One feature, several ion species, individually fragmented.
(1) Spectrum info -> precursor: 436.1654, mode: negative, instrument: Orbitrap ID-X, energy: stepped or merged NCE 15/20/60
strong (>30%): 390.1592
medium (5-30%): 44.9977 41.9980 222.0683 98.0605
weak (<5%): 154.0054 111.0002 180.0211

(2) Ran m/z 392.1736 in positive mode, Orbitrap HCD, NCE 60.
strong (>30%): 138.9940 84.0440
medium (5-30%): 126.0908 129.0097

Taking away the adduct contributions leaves 391.1672 from 436.1654 as [M+HCOO]-; 391.1663 from 392.1736 as [M+H]+.
Identify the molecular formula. C20H26ClN3O3
Give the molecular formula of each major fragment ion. from the [M+H]+ precursor, 138.9940 C7H4ClO+; 126.0908 C7H12NO+; 84.0440 C4H6NO+
What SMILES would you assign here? CC(C)N1CC(NC(=O)C2CCCN(C(=O)c3ccc(Cl)cc3)C2)CC1=O
